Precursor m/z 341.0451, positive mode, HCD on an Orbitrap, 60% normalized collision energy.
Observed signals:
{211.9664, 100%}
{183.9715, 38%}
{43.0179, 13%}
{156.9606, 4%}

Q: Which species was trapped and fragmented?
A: [M+H]+
Q: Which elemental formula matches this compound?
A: C15H14Cl2N2O3
Q: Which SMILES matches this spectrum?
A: Cc1onc(-c2c(Cl)cccc2Cl)c1C(=O)N1CCOCC1
Q: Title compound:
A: [3-(2,6-Dichloro-phenyl)-5-methyl-isoxazol-4-yl]-morpholin-4-yl-methanone
